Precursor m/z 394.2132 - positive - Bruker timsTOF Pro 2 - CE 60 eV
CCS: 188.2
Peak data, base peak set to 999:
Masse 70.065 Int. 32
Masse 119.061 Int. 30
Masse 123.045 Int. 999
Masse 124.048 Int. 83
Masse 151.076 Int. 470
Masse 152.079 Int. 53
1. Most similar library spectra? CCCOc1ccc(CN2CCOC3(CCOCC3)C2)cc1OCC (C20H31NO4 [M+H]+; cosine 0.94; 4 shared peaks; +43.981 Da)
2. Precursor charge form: [M+H]+
3. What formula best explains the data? C23H27N3O3
4. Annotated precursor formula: C23H28N3O3+
5. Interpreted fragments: 151.076 C9H11O2+, 119.061 C7H7N2+, 70.065 C4H8N+
6. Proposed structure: CCOc1cc(CN2CCCC2c2nc3ccccc3[nH]2)ccc1OC(=O)CC
